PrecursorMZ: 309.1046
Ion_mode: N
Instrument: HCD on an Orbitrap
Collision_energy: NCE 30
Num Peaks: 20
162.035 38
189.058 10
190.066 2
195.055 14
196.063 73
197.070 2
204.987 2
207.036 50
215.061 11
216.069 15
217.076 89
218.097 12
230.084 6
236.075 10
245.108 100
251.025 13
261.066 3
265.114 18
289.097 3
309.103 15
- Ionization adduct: [M-H]-
- Assigned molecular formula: C15H16F2N2O3
- Assign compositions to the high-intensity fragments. 289.097 C15H14FN2O3-, 265.114 C14H15F2N2O-, 245.108 C14H14FN2O-
- Output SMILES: CCCNc1c(F)cc2c(=O)c(C(=O)O)cn(CC)c2c1F
